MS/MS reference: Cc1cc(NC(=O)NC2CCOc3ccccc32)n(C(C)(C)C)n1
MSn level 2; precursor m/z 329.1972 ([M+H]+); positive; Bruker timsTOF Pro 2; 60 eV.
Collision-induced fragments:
77.0394 13 C6H5+
79.0547 13 C6H7+
96.0562 5 C4H6N3+
98.0719 6 C4H8N3+
103.0548 18 C8H7+
105.0703 100 C8H9+
124.0512 61 C5H6N3O+
133.0655 31 C9H9O+
